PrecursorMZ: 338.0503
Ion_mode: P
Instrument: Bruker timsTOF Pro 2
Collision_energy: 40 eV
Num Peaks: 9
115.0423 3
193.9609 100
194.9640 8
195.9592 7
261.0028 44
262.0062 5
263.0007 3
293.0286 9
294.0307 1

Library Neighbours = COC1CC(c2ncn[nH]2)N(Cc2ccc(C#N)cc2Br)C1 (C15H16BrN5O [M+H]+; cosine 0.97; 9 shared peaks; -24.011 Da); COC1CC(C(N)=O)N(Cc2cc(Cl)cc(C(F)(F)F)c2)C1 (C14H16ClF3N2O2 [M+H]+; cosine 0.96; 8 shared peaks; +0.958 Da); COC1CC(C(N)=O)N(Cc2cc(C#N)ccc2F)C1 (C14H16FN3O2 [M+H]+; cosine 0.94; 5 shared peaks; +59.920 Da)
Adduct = [M+H]+
Formula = C14H16BrN3O2
Fragments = 293.0286 C13H14BrN2O+, 261.0028 C12H10BrN2+, 193.9609 C8H5BrN+
Smiles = COC1CC(C(N)=O)N(Cc2cc(C#N)ccc2Br)C1
Name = (2S,4S)-1-[(2-bromo-5-cyanophenyl)methyl]-4-methoxypyrrolidine-2-carboxamide
